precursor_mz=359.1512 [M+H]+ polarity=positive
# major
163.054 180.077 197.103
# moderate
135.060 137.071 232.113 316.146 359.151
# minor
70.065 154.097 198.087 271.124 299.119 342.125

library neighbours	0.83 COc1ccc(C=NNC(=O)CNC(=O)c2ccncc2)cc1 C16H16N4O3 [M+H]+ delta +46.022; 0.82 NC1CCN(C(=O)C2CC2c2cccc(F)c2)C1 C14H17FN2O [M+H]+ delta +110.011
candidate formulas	C14H24F2O8 (0.0 ppm), C11H27N4O5PS (-0.2 ppm), C18H19FN4O3 (-0.5 ppm), C15H20F2N4O4 (-3.7 ppm); 39 CHNOPSFCl formulas within 5 ppm
formula	C18H19FN4O3
smiles	O=C(CC=Cc1ccccc1F)NC1CCN(c2cc(=O)[nH]c(=O)[nH]2)C1
instrument	Orbitrap ID-X
collision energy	30% (normalized)
